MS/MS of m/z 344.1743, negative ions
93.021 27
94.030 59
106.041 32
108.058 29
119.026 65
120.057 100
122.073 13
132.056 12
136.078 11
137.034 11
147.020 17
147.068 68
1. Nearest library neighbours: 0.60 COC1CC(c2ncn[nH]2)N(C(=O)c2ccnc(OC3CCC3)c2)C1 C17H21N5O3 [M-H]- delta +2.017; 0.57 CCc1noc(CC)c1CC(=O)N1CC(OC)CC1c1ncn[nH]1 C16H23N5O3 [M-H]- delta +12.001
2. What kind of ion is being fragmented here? [M-H]-
3. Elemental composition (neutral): C17H23N5O3
4. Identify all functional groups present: amide, methoxy, pyridine, pyrrolidine
5. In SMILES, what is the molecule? COC1CC(c2nc(C)n[nH]2)N(C(=O)c2ccnc(OC(C)C)c2)C1
6. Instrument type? Bruker timsTOF Pro 2
7. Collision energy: 60 eV
8. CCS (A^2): 195.1
